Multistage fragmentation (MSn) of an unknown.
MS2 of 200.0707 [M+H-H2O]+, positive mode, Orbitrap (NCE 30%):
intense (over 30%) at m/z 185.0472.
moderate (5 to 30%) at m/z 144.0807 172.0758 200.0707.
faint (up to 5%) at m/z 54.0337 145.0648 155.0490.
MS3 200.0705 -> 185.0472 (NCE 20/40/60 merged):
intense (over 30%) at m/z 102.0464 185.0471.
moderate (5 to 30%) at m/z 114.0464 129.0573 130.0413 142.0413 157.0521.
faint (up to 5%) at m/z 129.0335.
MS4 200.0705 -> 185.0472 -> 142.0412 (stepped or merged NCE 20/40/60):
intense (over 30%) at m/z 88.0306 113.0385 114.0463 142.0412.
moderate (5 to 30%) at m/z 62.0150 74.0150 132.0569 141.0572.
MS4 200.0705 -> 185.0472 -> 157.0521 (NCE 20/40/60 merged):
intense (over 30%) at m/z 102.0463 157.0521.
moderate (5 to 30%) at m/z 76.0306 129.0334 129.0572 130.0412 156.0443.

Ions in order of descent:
C12H10NO2+ -(CH3)-> C11H7NO2+ -(CHNO)-> C10H6O+
C12H10NO2+ -(CH3)-> C11H7NO2+ -(CO)-> C10H7NO+
Formula: C12H11NO3
Smiles: c1(-c2c[nH]cc2C(=O)O)ccccc1OC
